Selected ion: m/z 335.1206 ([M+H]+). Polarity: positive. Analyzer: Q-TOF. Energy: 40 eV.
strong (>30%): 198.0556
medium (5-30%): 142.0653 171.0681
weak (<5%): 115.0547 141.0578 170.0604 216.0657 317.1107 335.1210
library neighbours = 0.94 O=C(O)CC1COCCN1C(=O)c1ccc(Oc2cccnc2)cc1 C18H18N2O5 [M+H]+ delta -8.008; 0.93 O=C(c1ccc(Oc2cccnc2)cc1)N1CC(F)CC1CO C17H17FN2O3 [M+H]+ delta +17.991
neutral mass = 334.1129
candidate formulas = C17H16F2N2O3 (+1.3 ppm), C14H23ClF4S (-3.6 ppm), C9H21ClF2N6OS (-6.3 ppm); 76 CHNOPSFCl formulas within 10 ppm
formula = C17H16F2N2O3
smiles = O=C(c1ccc(Oc2cccnc2)cc1)N1CC(F)(F)CC1CO
